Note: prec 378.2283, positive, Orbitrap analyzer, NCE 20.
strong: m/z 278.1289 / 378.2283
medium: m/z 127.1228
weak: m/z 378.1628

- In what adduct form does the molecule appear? [M+H]+
- Formula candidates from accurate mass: C22H35NS2 (-0.2 ppm), C22H27N5O (-1.4 ppm), C19H33F2NO2S (+2.7 ppm), C11H29F2N7O5 (+3.2 ppm); 16 CHNOPSFCl formulas within 5 ppm
- Best-fit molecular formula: C22H27N5O
- Ion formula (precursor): C22H28N5O+
- Give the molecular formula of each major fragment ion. 278.1289 C17H16N3O+, 127.1228 C7H15N2+
- Give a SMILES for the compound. COc1ccc(-c2nc(NCCN3CCN(C)CC3)c3ccccc3n2)cc1
